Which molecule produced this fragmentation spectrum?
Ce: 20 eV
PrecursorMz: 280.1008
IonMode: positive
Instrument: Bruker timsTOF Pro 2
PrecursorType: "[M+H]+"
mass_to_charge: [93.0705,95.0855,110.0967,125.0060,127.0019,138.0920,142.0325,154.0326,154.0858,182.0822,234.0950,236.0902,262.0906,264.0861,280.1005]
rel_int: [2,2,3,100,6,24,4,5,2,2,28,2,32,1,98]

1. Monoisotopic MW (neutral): 279.0929
2. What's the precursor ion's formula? C14H18NO3S+
3. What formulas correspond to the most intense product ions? 262.0906 C14H16NO2S+; 234.0950 C13H16NOS+; 154.0326 C7H8NOS+; 142.0325 C6H8NOS+; 138.0920 C8H12NO+; 125.0060 C6H5OS+; 110.0967 C7H12N+
4. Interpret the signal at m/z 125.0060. C6H5OS+
5. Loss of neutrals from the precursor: H2O (water) to 262.0906, CH2O2 (formic acid (or H2O + CO)) to 234.0950
6. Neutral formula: C14H17NO3S
7. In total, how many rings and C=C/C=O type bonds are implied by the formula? 7
8. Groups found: carboxylic acid; amide; piperidine; thiophene
9. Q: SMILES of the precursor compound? Cc1cscc1C(=O)N1CC2CCC1C(C(=O)O)C2
